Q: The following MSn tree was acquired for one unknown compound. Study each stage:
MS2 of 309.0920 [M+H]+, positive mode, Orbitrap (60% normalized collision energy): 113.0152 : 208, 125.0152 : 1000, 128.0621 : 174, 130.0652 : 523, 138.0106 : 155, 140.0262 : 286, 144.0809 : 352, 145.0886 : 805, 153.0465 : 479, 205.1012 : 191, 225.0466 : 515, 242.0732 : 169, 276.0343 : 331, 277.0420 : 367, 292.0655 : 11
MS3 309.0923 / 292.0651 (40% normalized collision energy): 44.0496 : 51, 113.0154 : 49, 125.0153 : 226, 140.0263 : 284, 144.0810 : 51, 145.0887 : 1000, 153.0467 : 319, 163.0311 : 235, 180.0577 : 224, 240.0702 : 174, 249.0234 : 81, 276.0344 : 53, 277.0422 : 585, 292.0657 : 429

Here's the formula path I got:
C16H19Cl2N2+, minus H3N gives C16H16Cl2N+
1. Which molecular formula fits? C16H18Cl2N2
2. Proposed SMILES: CC(N)(c1ccc(Cl)cc1)C(C)(N)c1ccc(Cl)cc1
